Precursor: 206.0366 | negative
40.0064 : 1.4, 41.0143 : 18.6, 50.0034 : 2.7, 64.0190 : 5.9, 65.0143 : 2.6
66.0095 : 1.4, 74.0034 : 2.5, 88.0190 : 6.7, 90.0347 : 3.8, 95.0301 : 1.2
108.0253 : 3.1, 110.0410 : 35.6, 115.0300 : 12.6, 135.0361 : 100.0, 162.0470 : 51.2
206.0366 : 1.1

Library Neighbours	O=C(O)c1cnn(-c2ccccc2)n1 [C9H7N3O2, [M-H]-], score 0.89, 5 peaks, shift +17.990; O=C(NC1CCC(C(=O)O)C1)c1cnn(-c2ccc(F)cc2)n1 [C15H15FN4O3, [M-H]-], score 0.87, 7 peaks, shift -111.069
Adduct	[M-H]-
Candidate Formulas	C9H6FN3O2 (-2.6 ppm), C12H5N3O (+3.0 ppm)
Formula	C9H6FN3O2
Smiles	O=C(O)c1cnn(-c2ccc(F)cc2)n1
Name	2-(4-fluorophenyl)-2H-1,2,3-triazole-4-carboxylic acid
Instrument	Orbitrap ID-X, MSn scans merged into one pseudo-MS2
Collision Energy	stepped or merged NCE 15/20/40/60
